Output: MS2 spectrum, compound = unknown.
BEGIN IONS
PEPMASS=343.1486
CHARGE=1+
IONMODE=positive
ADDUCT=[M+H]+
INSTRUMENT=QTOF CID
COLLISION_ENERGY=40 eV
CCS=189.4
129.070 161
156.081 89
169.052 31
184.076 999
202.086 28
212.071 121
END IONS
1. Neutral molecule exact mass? 342.1402
2. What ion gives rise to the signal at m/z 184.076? C12H10NO+
3. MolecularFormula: C19H22N2O2S
4. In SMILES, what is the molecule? CSC1CCN(C(=O)c2ccc(Oc3cccc(C)c3)cn2)CC1
